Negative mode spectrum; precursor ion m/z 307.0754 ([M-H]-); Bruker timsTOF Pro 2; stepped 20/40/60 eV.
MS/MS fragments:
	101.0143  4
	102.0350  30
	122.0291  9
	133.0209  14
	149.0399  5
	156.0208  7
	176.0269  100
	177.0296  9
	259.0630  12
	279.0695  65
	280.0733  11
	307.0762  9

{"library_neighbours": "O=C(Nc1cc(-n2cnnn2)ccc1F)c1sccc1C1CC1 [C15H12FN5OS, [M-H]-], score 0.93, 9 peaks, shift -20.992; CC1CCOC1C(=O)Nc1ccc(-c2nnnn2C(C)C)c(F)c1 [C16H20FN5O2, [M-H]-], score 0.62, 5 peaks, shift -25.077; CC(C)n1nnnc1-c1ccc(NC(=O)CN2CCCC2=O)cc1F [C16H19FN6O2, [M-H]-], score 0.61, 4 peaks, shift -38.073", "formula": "C15H9FN6O", "rdbe": "14", "smiles": "N#Cc1ccc(C(=O)Nc2cc(-n3cnnn3)ccc2F)cc1"}
